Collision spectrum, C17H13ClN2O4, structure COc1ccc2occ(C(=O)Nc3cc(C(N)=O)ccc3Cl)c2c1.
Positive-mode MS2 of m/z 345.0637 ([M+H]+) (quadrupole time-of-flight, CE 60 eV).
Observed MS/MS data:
91.018 9
119.049 100
147.046 44
160.015 36
175.040 40
176.038 8
264.067 13
Ion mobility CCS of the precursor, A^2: 188.0
